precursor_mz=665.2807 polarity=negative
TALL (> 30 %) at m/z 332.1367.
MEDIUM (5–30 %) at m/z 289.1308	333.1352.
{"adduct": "[2M-H]-", "formula": "C15H19N5O4", "smiles": "c1(NC(=O)C(CCC)NC(N)=O)ccc2[nH]nc(C(=O)OC)c2c1", "instrument": "Bruker timsTOF Pro 2", "collision_energy": "20/40/60 eV combined", "ccs": "236.9"}
